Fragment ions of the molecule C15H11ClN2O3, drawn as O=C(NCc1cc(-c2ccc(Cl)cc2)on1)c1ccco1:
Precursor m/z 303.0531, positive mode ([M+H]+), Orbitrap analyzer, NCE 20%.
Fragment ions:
{"data": {"95.0125": 100, "124.0390": 71, "138.9942": 3, "164.0259": 4, "192.0207": 3, "210.0315": 8, "235.0268": 3, "257.0473": 3, "285.0425": 11, "303.0529": 15}}
